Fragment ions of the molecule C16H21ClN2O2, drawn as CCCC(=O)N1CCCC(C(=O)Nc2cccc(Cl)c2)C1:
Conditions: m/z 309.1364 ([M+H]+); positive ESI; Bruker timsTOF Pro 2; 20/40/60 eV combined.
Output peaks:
BEGIN PEAKS
	309.1370,0.19 "C16H22ClN2O2+"
	239.0952,0.14 "C12H16ClN2O+"
	221.0845,0.06 "C12H14ClN2+"
	182.1185,0.85 "C10H16NO2+"
	154.1234,0.32 "C9H16NO+"
	112.0761,1.00 "C6H10NO+"
	84.0808,0.93 "C5H10N+"
END PEAKS
Collision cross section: 174.9
